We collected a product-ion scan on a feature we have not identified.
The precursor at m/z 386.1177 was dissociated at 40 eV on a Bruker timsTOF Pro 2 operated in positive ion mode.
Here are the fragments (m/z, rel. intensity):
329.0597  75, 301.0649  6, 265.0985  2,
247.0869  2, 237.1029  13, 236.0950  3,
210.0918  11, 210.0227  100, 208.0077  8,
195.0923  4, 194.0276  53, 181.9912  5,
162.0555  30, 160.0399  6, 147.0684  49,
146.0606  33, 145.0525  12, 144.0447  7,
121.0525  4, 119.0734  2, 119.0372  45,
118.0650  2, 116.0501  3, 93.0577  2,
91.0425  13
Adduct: [M+H]+
Formula: C19H19N3O4S
Smiles: N(C(=O)c1cccc(NS(=O)(=O)c2ccc3c(c2)CCC(=O)N3)c1)C1CC1
